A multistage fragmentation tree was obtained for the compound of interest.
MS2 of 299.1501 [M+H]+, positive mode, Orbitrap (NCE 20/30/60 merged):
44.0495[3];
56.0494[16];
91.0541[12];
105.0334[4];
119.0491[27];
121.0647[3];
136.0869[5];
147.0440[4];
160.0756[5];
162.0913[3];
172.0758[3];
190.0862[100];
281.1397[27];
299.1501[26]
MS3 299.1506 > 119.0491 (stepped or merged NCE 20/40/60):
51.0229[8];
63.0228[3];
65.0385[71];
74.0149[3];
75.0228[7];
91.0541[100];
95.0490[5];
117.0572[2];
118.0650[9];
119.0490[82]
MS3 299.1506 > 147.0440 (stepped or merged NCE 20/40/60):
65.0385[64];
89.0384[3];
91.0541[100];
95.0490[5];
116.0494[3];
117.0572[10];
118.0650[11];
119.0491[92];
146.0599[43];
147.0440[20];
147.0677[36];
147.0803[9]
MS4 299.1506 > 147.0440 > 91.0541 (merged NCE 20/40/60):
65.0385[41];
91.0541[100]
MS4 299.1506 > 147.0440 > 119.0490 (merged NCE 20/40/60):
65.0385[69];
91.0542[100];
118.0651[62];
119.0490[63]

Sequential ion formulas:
C16H19N4O2+ -(C8H12N4O)-> C8H7O+
C16H19N4O2+ -(C7H12N4)-> C9H7O2+ -(C2O2)-> C7H7+
C16H19N4O2+ -(C7H12N4)-> C9H7O2+ -(CO)-> C8H7O+
Formula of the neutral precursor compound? C16H18N4O2. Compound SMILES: Cc1cnc(NCCN2Cc3ccccc3OCC2=O)nc1.
